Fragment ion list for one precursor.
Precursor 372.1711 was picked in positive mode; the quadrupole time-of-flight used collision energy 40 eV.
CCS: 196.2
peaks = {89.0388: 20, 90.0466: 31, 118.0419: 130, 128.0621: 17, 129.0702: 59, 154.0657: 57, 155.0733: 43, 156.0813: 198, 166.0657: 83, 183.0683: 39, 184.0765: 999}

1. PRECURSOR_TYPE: [M+H]+
2. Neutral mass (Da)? 371.1634
3. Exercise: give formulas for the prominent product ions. 184.0765 C12H10NO+; 166.0657 C12H8N+; 156.0813 C11H10N+; 154.0657 C11H8N+; 129.0702 C10H9+
4. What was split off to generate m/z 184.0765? C11H12N2O
5. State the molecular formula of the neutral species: C23H21N3O2
6. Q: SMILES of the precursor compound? O=C(c1ccc(Cn2cccc2)cc1)N1CCC2(C1)C(=O)Nc1ccccc12
